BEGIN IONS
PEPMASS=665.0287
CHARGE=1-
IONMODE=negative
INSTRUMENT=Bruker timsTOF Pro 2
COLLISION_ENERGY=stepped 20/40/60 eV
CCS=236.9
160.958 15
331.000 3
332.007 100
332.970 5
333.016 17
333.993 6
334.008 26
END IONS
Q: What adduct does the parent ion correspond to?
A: [2M-H]-
Q: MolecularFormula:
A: C13H13Cl2NO5
